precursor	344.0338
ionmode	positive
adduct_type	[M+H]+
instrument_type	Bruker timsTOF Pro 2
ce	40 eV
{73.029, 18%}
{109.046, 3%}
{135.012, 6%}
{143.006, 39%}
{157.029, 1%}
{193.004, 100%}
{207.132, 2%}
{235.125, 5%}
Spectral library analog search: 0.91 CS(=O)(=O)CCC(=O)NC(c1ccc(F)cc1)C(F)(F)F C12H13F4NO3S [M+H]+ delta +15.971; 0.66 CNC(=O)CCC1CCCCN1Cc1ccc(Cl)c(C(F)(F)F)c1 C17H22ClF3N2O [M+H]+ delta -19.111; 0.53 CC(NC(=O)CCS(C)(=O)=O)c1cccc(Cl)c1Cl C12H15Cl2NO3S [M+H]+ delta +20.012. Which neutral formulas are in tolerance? C12H13ClF3NO3S (+2.5 ppm), C6H14ClF3N5O2PS (+5.5 ppm), C18H11ClFNOS (+9.1 ppm), C10H7ClFN7O4 (+9.7 ppm); 114 CHNOPSFCl formulas within 10 ppm. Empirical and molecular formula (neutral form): C12H13ClF3NO3S. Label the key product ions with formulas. 193.004 C8H5ClF3+, 135.012 C4H7O3S+. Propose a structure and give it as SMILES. CS(=O)(=O)CCC(=O)NC(c1ccc(Cl)cc1)C(F)(F)F.
